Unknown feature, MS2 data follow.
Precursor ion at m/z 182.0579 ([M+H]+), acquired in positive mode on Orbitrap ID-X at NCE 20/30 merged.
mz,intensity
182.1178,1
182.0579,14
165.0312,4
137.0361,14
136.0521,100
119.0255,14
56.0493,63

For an [M+H]+ ion, the uncharged species has mass 182.0579 - 1.0073 = 181.0506 Da.
formula_candidates=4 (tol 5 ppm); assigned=C5H12NO4P; error=+1.3 ppm; rdbe=1
Sub-formulas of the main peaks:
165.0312 C5H10O4P+, loss of ammonia (H3N)
137.0361 C4H10O3P+, loss of CH3NO
136.0521 C4H11NO2P+, loss of formic acid (or H2O + CO) (CH2O2)
119.0255 C4H8O2P+, loss of CH5NO2
56.0493 C3H6N+, loss of C2H7O4P
Structural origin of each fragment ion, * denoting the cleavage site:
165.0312 *C(CCP(C)(=O)O)C(=O)O
136.0521 *C(N)CCP(C)(=O)O
119.0255 *C(*)CCP(C)(=O)O
56.0493 *CCC(*)N
Answer: Phosphinothricin; C5H12NO4P; CP(=O)(O)CCC(N)C(=O)O
Identify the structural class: Carboxylic acids and derivatives / Amino acids, peptides, and analogues
